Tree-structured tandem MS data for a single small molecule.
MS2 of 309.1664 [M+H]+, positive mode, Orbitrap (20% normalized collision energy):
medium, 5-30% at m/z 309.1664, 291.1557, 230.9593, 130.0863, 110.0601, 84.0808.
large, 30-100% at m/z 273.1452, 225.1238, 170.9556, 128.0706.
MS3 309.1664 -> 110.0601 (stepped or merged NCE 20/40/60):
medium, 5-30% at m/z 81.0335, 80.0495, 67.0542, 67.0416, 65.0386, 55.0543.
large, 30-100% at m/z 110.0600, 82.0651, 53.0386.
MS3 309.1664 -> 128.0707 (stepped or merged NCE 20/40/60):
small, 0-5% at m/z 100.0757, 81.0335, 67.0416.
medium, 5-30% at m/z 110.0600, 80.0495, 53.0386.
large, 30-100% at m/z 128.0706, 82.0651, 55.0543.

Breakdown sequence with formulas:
C12H25N2O7+ -(C6H17NO6)-> C6H8NO+
C12H25N2O7+ -(C6H15NO5)-> C6H10NO2+
Q: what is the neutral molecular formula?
C12H24N2O7
Biosynthetic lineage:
Carbohydrates; Aminosugars and aminoglycosides; Aminosugars
Predicted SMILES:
NC(CCCCNCC(=O)C(O)C(O)C(O)CO)C(=O)O
Compound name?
fructosyl-lysine
Known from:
Escherichia coli
